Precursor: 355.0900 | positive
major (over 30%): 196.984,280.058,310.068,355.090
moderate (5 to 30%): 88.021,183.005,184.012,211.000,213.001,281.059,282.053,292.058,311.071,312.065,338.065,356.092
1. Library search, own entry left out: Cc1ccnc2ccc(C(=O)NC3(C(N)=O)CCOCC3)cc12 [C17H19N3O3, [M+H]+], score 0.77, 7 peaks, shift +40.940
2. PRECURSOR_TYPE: [M+H]+
3. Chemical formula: C14H18N4O3S2
4. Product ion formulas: 310.068 C13H16N3O2S2+; 292.058 C13H14N3OS2+; 280.058 C12H14N3OS2+; 211.000 C8H7N2OS2+; 196.984 C7H5N2OS2+
5. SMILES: CN(C)c1nc2sc(C(=O)NC3(C(N)=O)CCOCC3)cc2s1
6. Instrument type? Bruker timsTOF Pro 2
7. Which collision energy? stepped 20/40/60 eV
8. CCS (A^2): 188.6
